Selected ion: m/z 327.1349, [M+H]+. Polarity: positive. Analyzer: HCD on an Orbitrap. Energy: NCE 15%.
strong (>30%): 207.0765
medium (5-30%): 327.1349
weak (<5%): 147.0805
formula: C18H18N2O4
fragments: 207.0765 C10H11N2O3+; 147.0805 C10H11O+
rdbe: 11
groups: ester, amide, methoxy, benzene ring, pyridine
smiles: COC(=O)c1cccc(C(=O)N2CCOc3ccccc3C2C)n1
